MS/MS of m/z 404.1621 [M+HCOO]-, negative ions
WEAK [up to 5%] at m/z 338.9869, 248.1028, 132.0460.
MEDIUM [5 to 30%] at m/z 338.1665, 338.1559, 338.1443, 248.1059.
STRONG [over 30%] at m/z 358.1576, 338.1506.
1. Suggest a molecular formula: C19H22FN3O3
2. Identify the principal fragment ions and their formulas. 358.1576 C19H21FN3O3-; 338.1506 C19H20N3O3-
3. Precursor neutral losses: CH2O2 (formic acid from the adduct) to 358.1576
4. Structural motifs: amide, alcohol, benzene ring, aryl fluoride
5. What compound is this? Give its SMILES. O=C(Cc1ccccc1F)NCC1CC(c2nc(C3CC3)no2)CC1O
6. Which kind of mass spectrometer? Bruker timsTOF Pro 2
7. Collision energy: 20 eV
8. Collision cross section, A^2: 202.9
